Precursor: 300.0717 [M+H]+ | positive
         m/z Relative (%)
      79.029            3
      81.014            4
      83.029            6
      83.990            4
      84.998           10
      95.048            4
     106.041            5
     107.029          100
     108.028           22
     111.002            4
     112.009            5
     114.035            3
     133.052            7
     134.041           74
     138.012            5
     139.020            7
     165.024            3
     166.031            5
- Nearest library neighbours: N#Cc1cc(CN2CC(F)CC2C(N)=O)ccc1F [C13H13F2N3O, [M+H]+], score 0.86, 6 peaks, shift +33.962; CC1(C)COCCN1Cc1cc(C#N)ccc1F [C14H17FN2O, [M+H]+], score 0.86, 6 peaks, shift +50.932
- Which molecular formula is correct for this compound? C14H10FN5S
- Give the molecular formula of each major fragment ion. 134.041 C8H5FN+, 133.052 C6H5N4+, 107.029 C7H4F+
- What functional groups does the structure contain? nitrile; thioether; benzene ring; pyrazole; pyrimidine; aryl fluoride
- Proposed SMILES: c1cc(C#N)cc(CSc2ncnc3c2cnn3C)c1F
- Instrument: Bruker timsTOF Pro 2
- Collision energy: 60 eV
- CCS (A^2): 166.8
